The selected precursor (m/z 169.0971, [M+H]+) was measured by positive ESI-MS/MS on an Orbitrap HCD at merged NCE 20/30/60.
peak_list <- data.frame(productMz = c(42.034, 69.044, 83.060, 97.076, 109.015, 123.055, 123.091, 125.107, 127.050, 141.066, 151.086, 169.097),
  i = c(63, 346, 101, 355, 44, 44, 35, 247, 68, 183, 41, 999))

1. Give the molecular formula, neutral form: C8H12N2O2
2. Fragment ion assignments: 151.086 C8H11N2O+, 141.066 C6H9N2O2+, 127.050 C5H7N2O2+, 125.107 C7H13N2+, 123.055 C6H7N2O+, 97.076 C5H9N2+, 83.060 C4H7N2+, 69.044 C3H5N2+
3. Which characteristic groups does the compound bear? carboxylic acid; pyrazole
4. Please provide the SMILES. c1(C(=O)O)cnn(CC)c1CC
